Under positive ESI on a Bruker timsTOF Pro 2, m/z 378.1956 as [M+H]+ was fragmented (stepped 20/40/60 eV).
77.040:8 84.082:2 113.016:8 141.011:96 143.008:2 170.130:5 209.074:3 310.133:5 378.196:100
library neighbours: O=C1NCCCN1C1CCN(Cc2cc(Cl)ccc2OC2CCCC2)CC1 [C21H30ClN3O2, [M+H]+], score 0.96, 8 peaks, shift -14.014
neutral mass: 377.1870
candidate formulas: C20H28ClN3O2 (+3.5 ppm), C15H26ClF2N7 (-6.1 ppm), C17H29ClF5N (-6.7 ppm); 57 CHNOPSFCl formulas within 10 ppm
formula: C20H28ClN3O2
smiles: C1(Oc2ccc(Cl)cc2CN2CCC(N3CCNC3=O)CC2)CCCC1
